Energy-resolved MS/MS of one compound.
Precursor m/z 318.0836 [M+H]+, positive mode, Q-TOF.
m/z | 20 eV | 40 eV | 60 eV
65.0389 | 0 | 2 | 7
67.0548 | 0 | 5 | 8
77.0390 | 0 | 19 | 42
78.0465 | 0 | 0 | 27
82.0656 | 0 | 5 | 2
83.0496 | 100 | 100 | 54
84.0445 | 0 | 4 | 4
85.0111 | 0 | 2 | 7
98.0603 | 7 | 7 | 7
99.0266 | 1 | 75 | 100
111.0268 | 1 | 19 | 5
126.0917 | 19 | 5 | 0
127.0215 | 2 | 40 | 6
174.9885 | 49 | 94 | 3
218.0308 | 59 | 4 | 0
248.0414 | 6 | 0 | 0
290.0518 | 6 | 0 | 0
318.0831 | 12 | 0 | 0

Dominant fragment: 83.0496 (C5H7O+) at low energy, 99.0266 (C5H7S+) at high energy.
Peak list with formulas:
218.0308 C8H12NO2S2+; 174.9885 C6H7O2S2+; 126.0917 C7H12NO+; 111.0268 C6H7S+; 99.0266 C5H7S+; 83.0496 C5H7O+; 78.0465 C6H6+; 77.0390 C6H5+
Molecular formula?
C13H19NO4S2
Best-matching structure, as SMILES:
CCc1ccc(S(=O)(=O)N2CCOCC23CCOC3)s1
